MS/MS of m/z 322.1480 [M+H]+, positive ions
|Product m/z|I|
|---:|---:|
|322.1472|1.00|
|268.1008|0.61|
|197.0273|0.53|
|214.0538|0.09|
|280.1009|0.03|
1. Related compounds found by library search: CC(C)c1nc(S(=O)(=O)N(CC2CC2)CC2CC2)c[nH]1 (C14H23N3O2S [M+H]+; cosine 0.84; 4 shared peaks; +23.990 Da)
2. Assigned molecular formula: C17H23NO3S
3. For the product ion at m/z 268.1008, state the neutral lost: C4H6
4. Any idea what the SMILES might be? Cc1ccc(C(=O)N(C2CCC2)C2CCC2)cc1S(C)(=O)=O
5. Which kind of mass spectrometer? Bruker timsTOF Pro 2
6. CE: 20 eV
7. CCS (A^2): 177.3
